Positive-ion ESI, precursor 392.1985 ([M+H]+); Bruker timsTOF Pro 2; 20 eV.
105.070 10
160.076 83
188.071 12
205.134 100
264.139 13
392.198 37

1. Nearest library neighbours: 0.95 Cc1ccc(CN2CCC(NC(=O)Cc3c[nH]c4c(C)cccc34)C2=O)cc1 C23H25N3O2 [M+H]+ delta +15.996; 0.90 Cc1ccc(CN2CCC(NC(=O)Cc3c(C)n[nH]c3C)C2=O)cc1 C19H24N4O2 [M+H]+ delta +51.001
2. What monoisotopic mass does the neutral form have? 391.1896
3. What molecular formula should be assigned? C23H25N3O3
4. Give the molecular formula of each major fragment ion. 205.134 C12H17N2O+, 188.071 C11H10NO2+, 160.076 C10H10NO+
5. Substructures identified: amide; lactam; methoxy; benzene ring; indole
6. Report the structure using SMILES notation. COc1ccc2[nH]cc(CC(=O)NC3CCN(Cc4ccc(C)cc4)C3=O)c2c1
